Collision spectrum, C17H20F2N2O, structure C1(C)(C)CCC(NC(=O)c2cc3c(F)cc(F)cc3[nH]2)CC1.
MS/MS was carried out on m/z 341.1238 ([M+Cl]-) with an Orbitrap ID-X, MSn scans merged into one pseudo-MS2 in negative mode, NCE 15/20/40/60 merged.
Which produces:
strong (>30%): 152.031 305.146
medium (5-30%): 132.025 341.122
